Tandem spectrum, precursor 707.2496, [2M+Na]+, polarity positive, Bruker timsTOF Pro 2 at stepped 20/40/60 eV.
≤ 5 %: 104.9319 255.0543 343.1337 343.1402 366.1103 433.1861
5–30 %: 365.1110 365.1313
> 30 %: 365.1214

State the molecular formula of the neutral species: C15H17F3N4O2. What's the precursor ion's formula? C30H34F6N8NaO4+. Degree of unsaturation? 8. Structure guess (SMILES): CC(CO)N(C)C(=O)Nc1cnn(-c2ccc(C(F)(F)F)cc2)c1.
